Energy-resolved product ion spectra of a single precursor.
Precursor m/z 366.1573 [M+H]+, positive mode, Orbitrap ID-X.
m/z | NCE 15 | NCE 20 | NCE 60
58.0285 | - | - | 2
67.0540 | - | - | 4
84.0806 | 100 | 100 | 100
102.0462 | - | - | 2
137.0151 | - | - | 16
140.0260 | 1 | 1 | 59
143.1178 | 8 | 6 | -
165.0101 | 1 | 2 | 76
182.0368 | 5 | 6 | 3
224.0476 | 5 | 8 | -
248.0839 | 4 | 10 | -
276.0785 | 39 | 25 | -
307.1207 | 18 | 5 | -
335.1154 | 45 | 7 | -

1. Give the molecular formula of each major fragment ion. 335.1154 C17H20ClN2O3+, 307.1207 C16H20ClN2O2+, 276.0785 C15H15ClNO2+, 165.0101 C9H6ClO+, 140.0260 C7H7ClN+, 137.0151 C8H6Cl+, 84.0806 C5H10N+
2. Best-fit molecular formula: C18H24ClN3O3
3. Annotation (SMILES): CNC(=O)C1(NC(=O)CC(NC(C)=O)c2ccc(Cl)cc2)CCCC1
